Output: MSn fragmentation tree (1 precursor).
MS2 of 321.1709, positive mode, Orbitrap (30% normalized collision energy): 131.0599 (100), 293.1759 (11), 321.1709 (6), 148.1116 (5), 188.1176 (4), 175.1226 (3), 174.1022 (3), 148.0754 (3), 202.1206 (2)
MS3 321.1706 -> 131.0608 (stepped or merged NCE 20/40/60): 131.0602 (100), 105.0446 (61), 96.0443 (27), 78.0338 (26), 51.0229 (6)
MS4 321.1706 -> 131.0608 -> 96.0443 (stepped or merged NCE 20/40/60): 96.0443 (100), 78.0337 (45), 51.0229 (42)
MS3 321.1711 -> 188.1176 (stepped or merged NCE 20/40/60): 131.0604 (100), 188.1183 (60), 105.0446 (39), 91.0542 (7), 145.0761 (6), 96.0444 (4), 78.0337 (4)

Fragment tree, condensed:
C19H21N4O+ -(C11H14N2O)-> C8H7N2+
C19H21N4O+ -(C8H7NO)-> C11H14N3+
{"adduct": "[M+H]+", "formula": "C19H20N4O", "smiles": "O=C1CN(Cc2cn3ccccc3n2)CCN1Cc1ccccc1"}
